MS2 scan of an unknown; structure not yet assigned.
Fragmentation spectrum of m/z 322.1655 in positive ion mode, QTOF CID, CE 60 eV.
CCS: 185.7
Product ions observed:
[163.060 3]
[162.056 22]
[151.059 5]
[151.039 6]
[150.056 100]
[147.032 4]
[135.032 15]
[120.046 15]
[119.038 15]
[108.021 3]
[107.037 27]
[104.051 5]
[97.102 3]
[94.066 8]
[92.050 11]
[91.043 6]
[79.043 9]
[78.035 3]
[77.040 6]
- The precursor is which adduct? [M+H]+
- Which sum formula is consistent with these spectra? C17H23NO5
- Elucidated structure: COc1cc(NC(=O)COC2CCCC(C)C2)ccc1C(=O)O
